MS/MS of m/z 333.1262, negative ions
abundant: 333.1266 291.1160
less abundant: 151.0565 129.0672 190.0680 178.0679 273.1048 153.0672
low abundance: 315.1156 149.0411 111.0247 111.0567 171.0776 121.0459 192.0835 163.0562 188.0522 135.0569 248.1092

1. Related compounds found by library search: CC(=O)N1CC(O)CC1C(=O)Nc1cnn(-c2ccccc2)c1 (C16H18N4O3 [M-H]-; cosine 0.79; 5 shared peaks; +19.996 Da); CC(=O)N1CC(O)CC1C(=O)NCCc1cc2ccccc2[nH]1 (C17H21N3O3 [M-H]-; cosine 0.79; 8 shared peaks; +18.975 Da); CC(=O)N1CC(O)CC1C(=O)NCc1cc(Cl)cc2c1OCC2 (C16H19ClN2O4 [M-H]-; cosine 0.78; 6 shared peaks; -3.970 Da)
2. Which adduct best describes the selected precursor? [M-H]-
3. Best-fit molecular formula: C17H19FN2O4
4. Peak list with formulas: 291.1160 C15H16FN2O3-; 151.0565 C9H8FO-; 129.0672 C5H9N2O2-
5. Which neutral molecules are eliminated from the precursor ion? C2H2O (ketene) to 291.1160
6. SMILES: c12cc(F)ccc1oc(CNC(=O)C1CC(O)CN1C(C)=O)c2C
7. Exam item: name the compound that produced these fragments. (2R,4R)-1-acetyl-N-[(5-fluoro-3-methyl-1-benzofuran-2-yl)methyl]-4-hydroxypyrrolidine-2-carboxamide
8. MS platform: Bruker timsTOF Pro 2
9. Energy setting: 20/40/60 eV combined
10. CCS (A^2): 179.6
